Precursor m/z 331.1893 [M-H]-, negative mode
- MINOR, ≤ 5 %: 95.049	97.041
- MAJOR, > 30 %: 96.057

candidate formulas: C16H24N6O2 (+1.5 ppm), C15H29ClN4O2 (-4.0 ppm), C11H22F2N10 (-9.4 ppm), C16H29FN2O2S (+9.6 ppm); 26 CHNOPSFCl formulas within 10 ppm
formula: C16H24N6O2
groups: amide, tertiary amine, piperidine
smiles: Cc1cc(NC(=O)CN2CCCCC2Cn2nc(C)nc2C)on1
instrument: Bruker timsTOF Pro 2
collision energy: 60 eV
ccs: 183.3
